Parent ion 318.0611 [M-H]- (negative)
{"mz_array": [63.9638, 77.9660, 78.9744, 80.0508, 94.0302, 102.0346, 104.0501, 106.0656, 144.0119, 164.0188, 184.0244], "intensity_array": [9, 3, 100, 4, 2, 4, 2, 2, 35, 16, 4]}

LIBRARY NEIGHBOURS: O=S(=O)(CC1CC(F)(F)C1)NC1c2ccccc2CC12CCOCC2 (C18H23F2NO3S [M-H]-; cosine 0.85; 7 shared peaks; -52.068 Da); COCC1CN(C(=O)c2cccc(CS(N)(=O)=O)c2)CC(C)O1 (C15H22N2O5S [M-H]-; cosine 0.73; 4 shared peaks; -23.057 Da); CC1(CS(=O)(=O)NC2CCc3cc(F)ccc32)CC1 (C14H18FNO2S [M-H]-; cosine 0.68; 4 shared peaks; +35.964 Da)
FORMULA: C13H15F2NO4S
PRECURSOR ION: C13H14F2NO4S-
FRAGMENTS: 184.0244 C5H8F2NO2S-, 164.0188 C5H7FNO2S-, 102.0346 C7H4N-, 78.9744 HNO2S-, 63.9638 O2S-
GROUPS: carboxylic acid; sulfonamide; benzene ring
SMILES: O=C(O)c1cccc(CNS(=O)(=O)CC2CC(F)(F)C2)c1
INSTRUMENT: Bruker timsTOF Pro 2
COLLISION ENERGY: 60 eV
CCS: 165.7
